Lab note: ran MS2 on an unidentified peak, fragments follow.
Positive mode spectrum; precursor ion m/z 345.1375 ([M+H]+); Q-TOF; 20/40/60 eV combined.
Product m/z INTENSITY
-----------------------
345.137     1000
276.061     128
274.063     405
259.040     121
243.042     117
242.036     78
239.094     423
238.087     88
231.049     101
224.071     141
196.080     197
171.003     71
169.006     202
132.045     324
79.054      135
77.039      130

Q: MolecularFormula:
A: C19H21ClN2O2
Q: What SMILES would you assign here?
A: COc1ccc(Cl)cc1C(=O)Nc1cccc(CN2CCCC2)c1
